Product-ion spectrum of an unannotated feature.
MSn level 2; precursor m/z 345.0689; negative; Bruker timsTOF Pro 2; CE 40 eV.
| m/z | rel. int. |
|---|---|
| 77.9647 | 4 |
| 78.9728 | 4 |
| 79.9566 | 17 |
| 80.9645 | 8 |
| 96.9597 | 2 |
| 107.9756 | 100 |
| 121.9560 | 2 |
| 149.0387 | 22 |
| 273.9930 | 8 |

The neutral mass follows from [M-H]- as 345.0689 + 1.0073 = 346.0762 Da.
Accurate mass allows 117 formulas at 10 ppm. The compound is C14H19ClN2O4S (+2.2 ppm, 6 rings plus double bonds).
Interpreting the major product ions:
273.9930 C10H9ClNO4S-, loss of pyrrolidine (C4H9N)
149.0387 C4H9N2O2S-, loss of C10H9ClO2
79.9566 O3S-, loss of C14H18ClN2O
78.9728 HNO2S-, loss of C14H17ClNO2
77.9647 NO2S-, loss of C14H18ClNO2
Product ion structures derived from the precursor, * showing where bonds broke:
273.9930 *S(=O)(=O)NCC(Cc1ccccc1Cl)C(=O)O
149.0387 *NS(=O)(=O)N1CCCC1
78.9728 *NS(*)(=O)=O
77.9647 *NS(*)(=O)=O
Correct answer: O=C(O)C(CNS(=O)(=O)N1CCCC1)Cc1ccccc1Cl with formula C14H19ClN2O4S
